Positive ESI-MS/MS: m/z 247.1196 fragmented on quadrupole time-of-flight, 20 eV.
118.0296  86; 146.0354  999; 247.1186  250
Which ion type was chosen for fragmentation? [M+H]+. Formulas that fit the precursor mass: C7H17F3N4S (-1.1 ppm), C9H15FN4O3 (-2.0 ppm), C12H14N4O2 (+2.6 ppm), C6H16F2N4O4 (-6.7 ppm), C7H14F4N4O (+7.9 ppm); 11 CHNOPSFCl formulas within 10 ppm. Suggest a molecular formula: C12H14N4O2. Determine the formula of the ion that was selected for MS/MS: C12H15N4O2+. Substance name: 5-(3-methylmorpholine-4-carbonyl)-1H-1,2,3-benzotriazole. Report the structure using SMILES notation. CC1COCCN1C(=O)c1ccc2[nH]nnc2c1.
